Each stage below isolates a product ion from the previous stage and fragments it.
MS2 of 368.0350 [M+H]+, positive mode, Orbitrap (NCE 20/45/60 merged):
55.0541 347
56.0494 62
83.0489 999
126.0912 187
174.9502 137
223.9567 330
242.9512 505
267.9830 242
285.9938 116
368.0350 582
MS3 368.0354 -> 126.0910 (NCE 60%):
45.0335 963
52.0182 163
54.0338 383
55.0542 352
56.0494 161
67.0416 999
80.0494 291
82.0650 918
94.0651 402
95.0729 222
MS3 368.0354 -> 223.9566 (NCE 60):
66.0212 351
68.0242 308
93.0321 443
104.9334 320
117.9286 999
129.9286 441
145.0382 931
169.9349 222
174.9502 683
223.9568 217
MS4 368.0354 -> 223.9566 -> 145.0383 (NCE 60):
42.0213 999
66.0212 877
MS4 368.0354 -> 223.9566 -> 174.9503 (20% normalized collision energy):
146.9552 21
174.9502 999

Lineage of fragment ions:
C13H15BrN5O3+ -(C6H3BrN4O2)-> C7H12NO+
C13H15BrN5O3+ -(C7H12O3)-> C6H3BrN5+ -(Br)-> C6H3N5+
{"formula": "C13H14BrN5O3", "smiles": "O=C(c1nc2ncc(Br)cn2n1)N1CCOCC12CCOC2"}
